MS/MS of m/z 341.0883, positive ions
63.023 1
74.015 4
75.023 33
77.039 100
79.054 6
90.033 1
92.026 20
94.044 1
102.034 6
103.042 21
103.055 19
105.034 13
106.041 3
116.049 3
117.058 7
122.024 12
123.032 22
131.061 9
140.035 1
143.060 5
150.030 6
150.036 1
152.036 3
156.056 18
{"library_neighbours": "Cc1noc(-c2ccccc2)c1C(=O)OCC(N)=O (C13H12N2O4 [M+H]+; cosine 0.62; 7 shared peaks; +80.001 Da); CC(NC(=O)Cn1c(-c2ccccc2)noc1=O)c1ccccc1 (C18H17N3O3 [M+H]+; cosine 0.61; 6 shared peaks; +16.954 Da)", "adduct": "[M+H]+", "formula": "C16H12N4O5", "fragments": "103.042 C7H5N+; 77.039 C6H5+; 75.023 C6H3+", "smiles": "O=C(COc1ccc([N+](=O)[O-])cc1)Nc1nonc1-c1ccccc1", "instrument": "Bruker timsTOF Pro 2", "collision_energy": "60 eV", "ccs": "177.6"}
